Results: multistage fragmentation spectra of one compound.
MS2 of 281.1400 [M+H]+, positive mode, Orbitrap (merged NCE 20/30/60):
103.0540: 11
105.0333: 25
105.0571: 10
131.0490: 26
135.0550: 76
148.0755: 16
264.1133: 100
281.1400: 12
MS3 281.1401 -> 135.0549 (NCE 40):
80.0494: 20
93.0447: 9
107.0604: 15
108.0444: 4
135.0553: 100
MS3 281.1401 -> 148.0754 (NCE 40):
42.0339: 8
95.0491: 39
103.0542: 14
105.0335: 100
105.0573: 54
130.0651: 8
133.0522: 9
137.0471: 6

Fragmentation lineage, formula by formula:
C16H17N4O+ -(C7H7N3)-> C9H10NO+
formula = C16H16N4O
smiles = CC(N)c1ccc(C(=O)Nc2ccnc3[nH]ccc23)cc1
